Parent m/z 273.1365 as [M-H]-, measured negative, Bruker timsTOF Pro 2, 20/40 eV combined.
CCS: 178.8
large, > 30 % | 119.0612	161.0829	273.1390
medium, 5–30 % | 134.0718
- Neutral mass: 274.1430
- For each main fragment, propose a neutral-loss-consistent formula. 161.0829 C8H9N4-, 134.0718 C7H8N3-
- What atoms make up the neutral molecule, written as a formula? C14H18N4O2
- Determine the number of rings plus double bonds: 8
- Enter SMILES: n1cnc2[nH]c(C)c(C)c2c1NC(=O)C1CCCOC1
